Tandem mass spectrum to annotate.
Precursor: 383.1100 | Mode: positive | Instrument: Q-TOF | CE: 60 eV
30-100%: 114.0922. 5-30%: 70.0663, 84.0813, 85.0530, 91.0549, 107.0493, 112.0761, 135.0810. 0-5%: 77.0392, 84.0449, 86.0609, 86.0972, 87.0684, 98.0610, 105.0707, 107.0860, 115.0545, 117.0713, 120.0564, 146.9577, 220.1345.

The [M+H]+ assignment implies a neutral mass of 383.1100 - 1.0073 = 382.1027 Da.
166 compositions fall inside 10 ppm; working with C17H22N2O4S2 (+1.6 ppm; RDBE 8).
Main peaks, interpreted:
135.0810 C9H11O+, loss of C8H12N2O3S2
114.0922 C6H12NO+, loss of C11H11NO3S2
112.0761 C6H10NO+, loss of C11H13NO3S2
91.0549 C7H7+, loss of C10H16N2O4S2; benzyl/tropylium
85.0530 C4H7NO+, loss of C13H16NO3S2
84.0813 C5H10N+, loss of C12H13NO4S2
70.0663 C4H8N+, loss of C13H15NO4S2
Suggested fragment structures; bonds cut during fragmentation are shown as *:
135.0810 *CCOc1ccccc1C*
114.0922 *CCN1CCOCC1
112.0761 *CCN1CCOCC1
91.0549 *Cc1ccccc1*
Our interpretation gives N-({2-[2-(morpholin-4-yl)ethoxy]phenyl}methyl)thiophene-3-sulfonamide (C17H22N2O4S2): O=S(=O)(NCc1ccccc1OCCN1CCOCC1)c1ccsc1
